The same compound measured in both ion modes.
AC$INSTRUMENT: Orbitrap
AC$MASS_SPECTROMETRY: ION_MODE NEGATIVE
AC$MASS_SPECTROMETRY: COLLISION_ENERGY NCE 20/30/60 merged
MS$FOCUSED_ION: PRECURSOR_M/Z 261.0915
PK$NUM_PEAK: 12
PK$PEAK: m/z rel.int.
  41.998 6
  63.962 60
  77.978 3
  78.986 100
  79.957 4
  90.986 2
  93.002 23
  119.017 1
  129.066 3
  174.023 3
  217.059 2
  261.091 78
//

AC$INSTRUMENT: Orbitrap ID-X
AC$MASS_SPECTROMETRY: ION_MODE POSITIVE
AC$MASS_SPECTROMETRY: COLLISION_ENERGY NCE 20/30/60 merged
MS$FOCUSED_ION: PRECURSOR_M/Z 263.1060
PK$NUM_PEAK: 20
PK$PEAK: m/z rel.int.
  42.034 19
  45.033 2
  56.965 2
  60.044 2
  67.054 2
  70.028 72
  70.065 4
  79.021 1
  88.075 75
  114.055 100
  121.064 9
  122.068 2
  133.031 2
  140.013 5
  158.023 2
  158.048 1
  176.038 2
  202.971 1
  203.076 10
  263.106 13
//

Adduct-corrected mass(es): 262.0988 from 261.0915 as [M-H]-; 262.0987 from 263.1060 as [M+H]+.
1. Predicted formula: C10H18N2O4S
2. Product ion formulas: from the [M+H]+ precursor, 114.055 C5H8NO2+; 88.075 C4H10NO+; 70.065 C4H8N+; 70.028 C3H4NO+; 42.034 C2H4N+
3. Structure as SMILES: O=C(NC1CCCS(=O)(=O)C1)N1CCOCC1
